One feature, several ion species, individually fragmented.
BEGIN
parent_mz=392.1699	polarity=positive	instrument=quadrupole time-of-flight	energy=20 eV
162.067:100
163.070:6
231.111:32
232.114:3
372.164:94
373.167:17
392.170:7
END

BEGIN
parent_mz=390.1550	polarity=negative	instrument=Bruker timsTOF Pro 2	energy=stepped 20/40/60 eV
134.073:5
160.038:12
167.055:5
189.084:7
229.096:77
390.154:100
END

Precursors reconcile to 391.1626 from 392.1699 as [M+H]+; 391.1623 from 390.1550 as [M-H]-.
Question: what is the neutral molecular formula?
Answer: C19H20F3N5O
Question: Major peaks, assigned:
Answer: from the [M-H]- precursor, 229.096 C11H12F3N2-, 189.084 C11H10FN2-, 160.038 C7H5F3N-, 134.073 C7H8N3-
Question: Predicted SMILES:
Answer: O=C(Nc1cnc(C2CC2)nc1)N1CCN(c2ccc(C(F)(F)F)cc2)CC1
